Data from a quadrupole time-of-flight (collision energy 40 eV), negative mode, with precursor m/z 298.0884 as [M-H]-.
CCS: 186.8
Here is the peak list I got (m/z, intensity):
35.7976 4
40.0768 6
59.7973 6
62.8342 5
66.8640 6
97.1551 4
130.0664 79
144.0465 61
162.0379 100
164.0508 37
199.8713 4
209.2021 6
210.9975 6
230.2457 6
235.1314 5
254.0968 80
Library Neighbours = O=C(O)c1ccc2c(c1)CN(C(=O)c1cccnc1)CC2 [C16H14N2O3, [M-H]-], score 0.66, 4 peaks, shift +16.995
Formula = C17H14FNO3
Precursor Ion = C17H13FNO3-
Groups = carboxylic acid; amide; benzene ring; aryl fluoride
Smiles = O=C(O)c1ccc2c(c1)CN(C(=O)c1cccc(F)c1)CC2
